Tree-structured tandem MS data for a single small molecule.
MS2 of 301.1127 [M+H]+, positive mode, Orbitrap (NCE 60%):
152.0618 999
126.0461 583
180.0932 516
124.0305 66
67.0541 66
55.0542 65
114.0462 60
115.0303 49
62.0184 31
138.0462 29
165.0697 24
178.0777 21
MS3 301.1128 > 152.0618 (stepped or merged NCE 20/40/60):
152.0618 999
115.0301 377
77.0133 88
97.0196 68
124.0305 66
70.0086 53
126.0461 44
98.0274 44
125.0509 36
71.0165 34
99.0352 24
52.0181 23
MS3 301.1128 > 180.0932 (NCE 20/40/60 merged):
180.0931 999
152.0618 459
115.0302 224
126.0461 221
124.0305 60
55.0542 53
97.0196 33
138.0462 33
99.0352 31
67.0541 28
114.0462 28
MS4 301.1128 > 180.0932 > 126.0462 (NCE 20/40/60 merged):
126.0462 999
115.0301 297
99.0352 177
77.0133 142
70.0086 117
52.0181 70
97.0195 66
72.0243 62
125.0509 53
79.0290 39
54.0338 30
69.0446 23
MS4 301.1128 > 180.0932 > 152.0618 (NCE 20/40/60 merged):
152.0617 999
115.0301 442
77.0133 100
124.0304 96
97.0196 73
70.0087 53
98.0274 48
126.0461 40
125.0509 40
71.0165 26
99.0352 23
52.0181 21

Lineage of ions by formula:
C12H18FN4O2S+ -(C5H11NO2S)-> C7H7FN3+
C12H18FN4O2S+ -(C3H7NO2S)-> C9H11FN3+ -(C4H6)-> C5H5FN3+
C12H18FN4O2S+ -(C3H7NO2S)-> C9H11FN3+ -(C2H4)-> C7H7FN3+
Based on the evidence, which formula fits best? C12H17FN4O2S. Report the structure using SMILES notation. O=S(=O)(NC1CCCN(c2ncc(F)cn2)C1)C1CC1.
